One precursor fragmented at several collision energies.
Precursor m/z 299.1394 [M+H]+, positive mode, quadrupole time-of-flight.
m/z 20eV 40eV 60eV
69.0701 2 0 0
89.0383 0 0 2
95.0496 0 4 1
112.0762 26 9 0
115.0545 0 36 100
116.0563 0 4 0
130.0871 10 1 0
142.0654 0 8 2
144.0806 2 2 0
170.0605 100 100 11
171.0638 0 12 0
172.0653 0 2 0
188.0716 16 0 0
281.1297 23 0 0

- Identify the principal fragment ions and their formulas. 281.1297 C17H17N2O2+; 188.0716 C11H10NO2+; 170.0605 C11H8NO+; 112.0762 C6H10NO+
- Which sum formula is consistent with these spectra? C17H18N2O3
- SMILES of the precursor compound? O=C(NC1CCCC1C(=O)O)c1ccc(-c2ccccc2)[nH]1
